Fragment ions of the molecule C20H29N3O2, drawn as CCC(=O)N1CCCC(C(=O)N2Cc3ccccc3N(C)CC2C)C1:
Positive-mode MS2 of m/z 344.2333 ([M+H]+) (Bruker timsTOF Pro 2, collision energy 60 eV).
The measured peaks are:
84.0820=95
94.0661=15
111.0927=56
112.0766=90
118.0654=10
120.0816=15
126.0923=14
134.0970=22
144.0817=66
145.0892=100
148.1130=14
152.1080=10
160.1125=28
161.1088=19
167.1184=10
CCS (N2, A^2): 176.2
